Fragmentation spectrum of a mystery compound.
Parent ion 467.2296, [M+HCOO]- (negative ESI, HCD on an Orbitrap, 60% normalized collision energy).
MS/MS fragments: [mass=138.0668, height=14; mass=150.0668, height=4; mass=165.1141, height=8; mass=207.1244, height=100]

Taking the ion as [M+HCOO]-, the neutral mass is 467.2296 - 44.9982 = 422.2314 Da.
Formula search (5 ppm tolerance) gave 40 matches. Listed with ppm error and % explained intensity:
C14H28F2N10O3 0.0 ppm, 100%
C22H32F2N4S -0.4 ppm, 100%
C16H34N6O5S +0.6 ppm, 100%
C24H30N4O3 -0.9 ppm, 100%
C19H31ClN8O +1.1 ppm, 100%
Result: C24H30N4O3 (-0.9 ppm, RDBE 12). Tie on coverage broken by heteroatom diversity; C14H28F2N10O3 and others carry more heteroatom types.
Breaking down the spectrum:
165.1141 C8H13N4-, loss of C17H18O5
150.0668 C7H8N3O-, loss of C18H23NO4
138.0668 C6H8N3O-, loss of C19H23NO4
Proposed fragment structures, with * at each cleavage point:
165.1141 *Nc1cn[nH]c1C1CCCN(*)C1
138.0668 *C(*)c1[nH]ncc1NC(C)=O
Answer: C24H30N4O3, C1CCC(c2[nH]ncc2NC(C)=O)CN1C(=O)Cc1coc2cc(C)c(C(C)C)cc12
